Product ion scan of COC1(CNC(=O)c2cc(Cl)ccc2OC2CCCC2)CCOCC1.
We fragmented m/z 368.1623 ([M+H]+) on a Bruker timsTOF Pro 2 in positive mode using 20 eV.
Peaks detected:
97.065 = 15 "C6H9O+"
114.092 = 9 "C6H12NO+"
238.063 = 8 "C12H13ClNO2+"
268.074 = 100 "C13H15ClNO3+"
336.137 = 86 "C18H23ClNO3+"
368.163 = 7 "C19H27ClNO4+"
